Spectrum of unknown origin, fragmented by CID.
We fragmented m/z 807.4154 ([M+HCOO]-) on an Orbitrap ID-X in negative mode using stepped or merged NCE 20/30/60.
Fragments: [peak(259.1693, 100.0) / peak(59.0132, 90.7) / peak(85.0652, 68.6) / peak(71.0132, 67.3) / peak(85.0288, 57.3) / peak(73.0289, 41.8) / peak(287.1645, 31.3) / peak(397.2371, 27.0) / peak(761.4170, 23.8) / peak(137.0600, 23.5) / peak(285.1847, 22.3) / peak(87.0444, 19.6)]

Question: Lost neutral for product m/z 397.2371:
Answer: C17H30O11
Question: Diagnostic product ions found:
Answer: 59.0132 = acetate or sugar cross-ring ion
Question: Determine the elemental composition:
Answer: C41H62O13
Question: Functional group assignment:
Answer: ketone, alcohol, glycoside, steroid-type tetracycle
Question: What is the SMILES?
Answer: C1(O)C(OC2C(OC3CCC4C(=CCC5C4(C)C(=O)CC4(C)C(C6(C)OC(C(C)C)=CC6=O)C(O)CC54C)C3(C)C)OCC(O)C2O)OC(C)C(O)C1O
Question: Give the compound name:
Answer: Picfeltarraenin IA
